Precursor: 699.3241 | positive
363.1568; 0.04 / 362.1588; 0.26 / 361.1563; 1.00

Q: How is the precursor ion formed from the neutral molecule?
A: [2M+Na]+
Q: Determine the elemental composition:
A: C17H26N2O3S
Q: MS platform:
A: Bruker timsTOF Pro 2
Q: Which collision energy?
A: 20 eV
Q: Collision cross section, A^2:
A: 261.4
